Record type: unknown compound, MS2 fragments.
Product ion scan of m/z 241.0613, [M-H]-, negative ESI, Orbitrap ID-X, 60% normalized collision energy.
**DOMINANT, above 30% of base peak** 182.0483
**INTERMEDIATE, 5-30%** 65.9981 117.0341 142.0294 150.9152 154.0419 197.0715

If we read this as [M-H]-, the neutral should be 241.0613 + 1.0073 = 242.0686 Da.
10 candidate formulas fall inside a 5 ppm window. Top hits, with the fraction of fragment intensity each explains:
C8H11ClN6O +1.2 ppm, 74%
C7H11N6O2P +1.9 ppm, 89%
C13H10N2O3 -2.3 ppm, 94%
C8H10F4N2O2 +3.0 ppm, 5%
C5H12ClFN6O2 -3.5 ppm, 89%
Note: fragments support C13H10N2O3 best. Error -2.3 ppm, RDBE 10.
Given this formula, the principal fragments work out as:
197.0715 C12H9N2O-, loss of carbon dioxide (CO2)
182.0483 C11H6N2O-, loss of C2H3O2
117.0341 C8H5O-, loss of C5H4N2O2
Structural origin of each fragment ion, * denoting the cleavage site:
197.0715 *c1cn(C)nc1-c1coc2ccccc12
182.0483 *c1cn(*)nc1-c1coc2ccccc12
117.0341 *c1coc2ccccc12
Output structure Cn1cc(C(=O)O)c(-c2coc3ccccc23)n1, formula C13H10N2O3.
